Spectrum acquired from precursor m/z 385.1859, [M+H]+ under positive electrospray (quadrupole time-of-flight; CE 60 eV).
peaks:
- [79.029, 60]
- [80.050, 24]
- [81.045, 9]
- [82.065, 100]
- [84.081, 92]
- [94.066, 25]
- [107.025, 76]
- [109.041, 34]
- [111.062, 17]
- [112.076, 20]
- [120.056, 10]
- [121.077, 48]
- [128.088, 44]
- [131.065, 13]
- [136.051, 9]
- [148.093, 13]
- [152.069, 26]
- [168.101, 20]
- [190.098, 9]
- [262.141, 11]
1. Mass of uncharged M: 384.1773
2. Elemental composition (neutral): C18H23F3N4O2
3. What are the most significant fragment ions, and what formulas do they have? 168.101 C7H13F3N+, 152.069 C6H9F3N+, 128.088 C7H11FN+, 112.076 C6H10NO+, 84.081 C5H10N+, 82.065 C5H8N+, 80.050 C5H6N+, 79.029 C4H3N2+
4. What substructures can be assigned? amide, nitrile, piperidine, pyrrolidine, trifluoromethyl
5. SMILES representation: Cc1nc(C#N)c(N2CCC(C(=O)N3CCC(C(F)(F)F)C3(C)C)CC2)o1
